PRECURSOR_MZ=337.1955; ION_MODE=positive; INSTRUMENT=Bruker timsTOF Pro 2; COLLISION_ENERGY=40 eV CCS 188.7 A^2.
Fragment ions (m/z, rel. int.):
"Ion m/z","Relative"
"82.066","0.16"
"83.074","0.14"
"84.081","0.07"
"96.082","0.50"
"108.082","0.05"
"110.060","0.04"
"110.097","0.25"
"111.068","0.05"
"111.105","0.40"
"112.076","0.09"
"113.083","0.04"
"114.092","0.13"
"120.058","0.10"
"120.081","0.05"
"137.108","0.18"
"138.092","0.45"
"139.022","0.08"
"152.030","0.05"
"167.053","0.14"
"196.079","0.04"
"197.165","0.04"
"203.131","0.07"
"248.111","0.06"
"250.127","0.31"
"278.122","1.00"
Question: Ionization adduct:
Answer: [M+H]+
Question: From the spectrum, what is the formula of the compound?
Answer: C18H28N2O2S
Question: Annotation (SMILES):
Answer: CSc1ccc(OCCN2CCC(C(=O)NC(C)C)CC2)cc1
Question: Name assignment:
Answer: 1-{2-[4-(methylsulfanyl)phenoxy]ethyl}-N-(propan-2-yl)piperidine-4-carboxamide
